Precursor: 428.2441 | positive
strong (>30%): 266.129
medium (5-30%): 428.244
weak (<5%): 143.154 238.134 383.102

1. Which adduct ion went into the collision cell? [M+H]+
2. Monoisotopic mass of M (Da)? 427.2372
3. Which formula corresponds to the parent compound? C26H29N5O
4. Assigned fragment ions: 266.129 C16H16N3O+
5. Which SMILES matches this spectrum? O=C(C1CCCN(c2ccc(-c3ccccc3)nn2)C1)N1CCN(c2ccccc2)CC1
6. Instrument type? Orbitrap ID-X
7. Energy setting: 30% (normalized)
